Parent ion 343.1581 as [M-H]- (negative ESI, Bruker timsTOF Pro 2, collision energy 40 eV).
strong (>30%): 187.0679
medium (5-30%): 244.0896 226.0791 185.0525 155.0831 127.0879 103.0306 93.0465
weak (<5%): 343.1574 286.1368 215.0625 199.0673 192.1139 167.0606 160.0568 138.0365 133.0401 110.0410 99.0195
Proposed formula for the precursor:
C18H20FN4O2-
Composition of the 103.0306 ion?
C6H3N2-
Give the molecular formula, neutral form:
C18H21FN4O2
DBE:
10
State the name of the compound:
N-tert-butyl-2-({2-[(3-fluorophenyl)amino]pyridin-3-yl}formamido)acetamide
Can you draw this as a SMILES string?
CC(C)(C)NC(=O)CNC(=O)c1cccnc1Nc1cccc(F)c1
